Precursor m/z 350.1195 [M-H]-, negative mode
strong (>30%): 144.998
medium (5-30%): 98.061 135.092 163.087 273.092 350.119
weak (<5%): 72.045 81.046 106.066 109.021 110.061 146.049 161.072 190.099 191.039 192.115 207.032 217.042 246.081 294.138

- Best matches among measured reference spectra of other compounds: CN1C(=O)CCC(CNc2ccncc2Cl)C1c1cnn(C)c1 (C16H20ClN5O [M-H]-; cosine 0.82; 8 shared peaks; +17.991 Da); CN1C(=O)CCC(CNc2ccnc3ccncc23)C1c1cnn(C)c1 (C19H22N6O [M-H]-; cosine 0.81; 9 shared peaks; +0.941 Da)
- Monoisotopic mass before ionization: 351.1262
- Neutral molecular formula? C16H19ClFN5O
- Note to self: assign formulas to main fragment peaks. 207.032 C10H8ClN2O-, 192.115 C10H14N3O-, 163.087 C9H11N2O-, 144.998 C5H3ClFN2-, 135.092 C8H11N2-, 98.061 C5H8NO-, 81.046 C4H5N2-
- Molecular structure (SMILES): CN1C(=O)CCC(CNc2ncc(Cl)cc2F)C1c1cnn(C)c1
- Which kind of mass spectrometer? Bruker timsTOF Pro 2
- Energy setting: 40 eV
- CCS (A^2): 182.3
